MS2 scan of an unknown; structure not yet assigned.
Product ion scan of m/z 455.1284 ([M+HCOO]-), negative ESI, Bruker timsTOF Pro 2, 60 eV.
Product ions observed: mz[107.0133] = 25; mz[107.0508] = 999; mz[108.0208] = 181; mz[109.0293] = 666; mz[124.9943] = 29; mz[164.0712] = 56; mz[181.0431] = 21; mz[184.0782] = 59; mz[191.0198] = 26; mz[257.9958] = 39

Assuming [M+HCOO]-, subtracting the adduct gives 455.1284 - 44.9982 = 410.1302 Da for the neutral.
197 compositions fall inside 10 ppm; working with C22H22N2O4S (+0.4 ppm; RDBE 13).
Key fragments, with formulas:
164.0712 C9H10NO2-, loss of C14H13NO4S
109.0293 C6H5O2-, loss of C17H18N2O4S
108.0208 C6H4O2-, loss of C17H19N2O4S
107.0508 C7H7O-, loss of C16H16N2O5S
Everything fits N-[(2,3-dihydro-1,4-benzodioxin-2-yl)methyl]-2-{2-[(4-methylphenoxy)methyl]-1,3-thiazol-4-yl}acetamide, C22H22N2O4S, SMILES Cc1ccc(OCc2nc(CC(=O)NCC3COc4ccccc4O3)cs2)cc1.
